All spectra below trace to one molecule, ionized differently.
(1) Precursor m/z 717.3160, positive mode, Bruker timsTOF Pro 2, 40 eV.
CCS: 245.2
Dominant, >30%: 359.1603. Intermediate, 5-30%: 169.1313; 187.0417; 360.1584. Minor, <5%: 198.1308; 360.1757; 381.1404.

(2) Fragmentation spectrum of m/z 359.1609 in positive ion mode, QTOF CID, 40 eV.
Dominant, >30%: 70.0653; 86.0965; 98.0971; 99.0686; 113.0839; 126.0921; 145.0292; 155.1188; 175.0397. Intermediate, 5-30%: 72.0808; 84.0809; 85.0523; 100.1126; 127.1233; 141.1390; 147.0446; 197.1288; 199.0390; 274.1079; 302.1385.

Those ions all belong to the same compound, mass 358.1544 from 717.3160 as [2M+H]+, 358.1536 from 359.1609 as [M+H]+.
Which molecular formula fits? C19H22N2O5. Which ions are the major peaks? from the [2M+H]+ precursor, 359.1603 C19H23N2O5+. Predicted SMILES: c1c(OCC(=O)N2CCCN(CCC)C(=O)C2)ccc2ccc(=O)oc12.
